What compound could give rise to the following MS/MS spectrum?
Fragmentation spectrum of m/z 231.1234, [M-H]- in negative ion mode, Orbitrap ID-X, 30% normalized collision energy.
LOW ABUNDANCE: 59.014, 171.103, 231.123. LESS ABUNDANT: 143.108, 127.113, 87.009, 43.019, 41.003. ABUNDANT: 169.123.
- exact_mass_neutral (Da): 232.1311
- What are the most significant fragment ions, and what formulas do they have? 169.123 C10H17O2-; 143.108 C8H15O2-; 127.113 C8H15O-
- So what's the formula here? C11H20O5
- From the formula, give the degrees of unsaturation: 2
- Is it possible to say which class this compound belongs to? Medium-chain hydroxy acids and derivatives
- functional_groups: carboxylic acid; alcohol
- What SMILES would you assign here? CCCCCCC(C(=O)O)C(O)CC(=O)O
